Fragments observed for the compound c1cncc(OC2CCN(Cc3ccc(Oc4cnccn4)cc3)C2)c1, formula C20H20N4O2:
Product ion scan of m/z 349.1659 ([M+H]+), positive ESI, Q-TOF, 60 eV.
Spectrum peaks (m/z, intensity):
ABUNDANT, above 30% of base peak | 103.054 130.065 157.077
LESS ABUNDANT, 5-30% | 77.038 96.044 142.053 156.069
LOW ABUNDANCE, below 5% | 79.029 89.039 90.046 115.054 116.050 117.058 128.050
Ion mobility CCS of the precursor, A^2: 191.1
